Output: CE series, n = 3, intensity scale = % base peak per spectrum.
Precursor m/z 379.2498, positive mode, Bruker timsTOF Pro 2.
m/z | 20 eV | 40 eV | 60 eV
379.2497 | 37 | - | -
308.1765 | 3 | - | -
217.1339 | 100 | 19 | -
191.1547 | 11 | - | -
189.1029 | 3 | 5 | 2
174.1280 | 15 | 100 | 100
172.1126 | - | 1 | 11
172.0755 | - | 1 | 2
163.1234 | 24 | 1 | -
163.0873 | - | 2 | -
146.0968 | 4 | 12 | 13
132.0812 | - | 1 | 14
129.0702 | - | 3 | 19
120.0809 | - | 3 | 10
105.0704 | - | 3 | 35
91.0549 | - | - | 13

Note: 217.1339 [C13H17N2O+] is the top peak at low CE, replaced by 174.1280 [C12H16N+] once the energy is high.
adduct: [M+H]+
fragments: 217.1339 C13H17N2O+, 191.1547 C12H19N2+, 174.1280 C12H16N+, 172.1126 C12H14N+, 163.1234 C10H15N2+, 146.0968 C10H12N+, 132.0812 C9H10N+, 129.0702 C10H9+
formula: C23H30N4O
smiles: O=C(NCC1NCCc2ccccc21)NC(CN1CCCC1)c1ccccc1
